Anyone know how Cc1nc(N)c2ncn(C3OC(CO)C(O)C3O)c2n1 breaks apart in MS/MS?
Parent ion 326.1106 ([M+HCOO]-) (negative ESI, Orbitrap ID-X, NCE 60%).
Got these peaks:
148.062 100 C6H6N5-
44.998 59
269.041 10
107.036 4
106.041 2
